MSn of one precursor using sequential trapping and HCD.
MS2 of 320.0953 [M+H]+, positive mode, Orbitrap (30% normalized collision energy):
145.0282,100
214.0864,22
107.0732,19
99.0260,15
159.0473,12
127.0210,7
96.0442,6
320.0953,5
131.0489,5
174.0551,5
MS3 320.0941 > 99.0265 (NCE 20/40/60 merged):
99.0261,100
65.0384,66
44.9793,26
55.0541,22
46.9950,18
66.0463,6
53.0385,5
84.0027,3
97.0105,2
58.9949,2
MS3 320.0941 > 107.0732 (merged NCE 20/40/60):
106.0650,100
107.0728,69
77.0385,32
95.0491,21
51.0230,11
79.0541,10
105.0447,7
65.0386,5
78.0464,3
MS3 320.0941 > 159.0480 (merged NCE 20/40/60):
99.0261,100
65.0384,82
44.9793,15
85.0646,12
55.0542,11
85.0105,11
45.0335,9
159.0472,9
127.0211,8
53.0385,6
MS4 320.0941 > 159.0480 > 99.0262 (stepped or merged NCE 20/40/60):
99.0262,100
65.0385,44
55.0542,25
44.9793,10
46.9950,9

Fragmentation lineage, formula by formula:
C16H18NO4S+ -(C11H11NO4)-> C5H7S+
C16H18NO4S+ -(C9H7NO2)-> C7H11O2S+ -(C2H4O2)-> C5H7S+
{"formula": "C16H17NO4S", "smiles": "COC(=O)CSC1CCN(C(=O)c2cc3ccccc3o2)C1"}
